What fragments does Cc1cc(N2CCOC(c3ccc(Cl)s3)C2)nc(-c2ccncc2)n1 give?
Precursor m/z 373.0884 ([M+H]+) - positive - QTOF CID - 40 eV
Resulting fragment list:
105.045 34
131.061 34
159.080 33
171.079 36
172.087 65
185.095 25
186.092 110
199.098 423
213.114 158
227.129 23
229.107 27
328.054 37
373.089 999
Ion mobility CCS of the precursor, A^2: 193.8
